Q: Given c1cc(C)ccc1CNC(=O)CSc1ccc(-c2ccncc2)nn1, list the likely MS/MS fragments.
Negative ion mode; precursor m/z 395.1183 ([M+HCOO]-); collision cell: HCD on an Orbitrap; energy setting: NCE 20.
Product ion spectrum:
Large, over 30%	202.044 / 44.998 / 349.112
Small, up to 5%	275.129 / 174.038
